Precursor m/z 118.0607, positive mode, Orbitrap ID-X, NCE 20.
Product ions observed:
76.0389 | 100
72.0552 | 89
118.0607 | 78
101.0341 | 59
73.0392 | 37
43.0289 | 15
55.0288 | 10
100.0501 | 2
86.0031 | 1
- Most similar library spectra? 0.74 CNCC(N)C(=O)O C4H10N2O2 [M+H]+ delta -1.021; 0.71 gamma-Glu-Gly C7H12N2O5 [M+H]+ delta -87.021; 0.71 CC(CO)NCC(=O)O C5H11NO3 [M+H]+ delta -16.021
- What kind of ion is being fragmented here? [M+H]+
- Which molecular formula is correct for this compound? C3H7N3O2
- Which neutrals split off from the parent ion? H3N (ammonia) to 101.0341, CH2O2 (formic acid (or H2O + CO)) to 72.0552
- What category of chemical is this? Organic acids and derivatives > Carboxylic acids and derivatives
- Translate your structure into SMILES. O=C(O)CN=C(N)N
- Give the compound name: glycocyamine
- Taxonomic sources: Homo sapiens
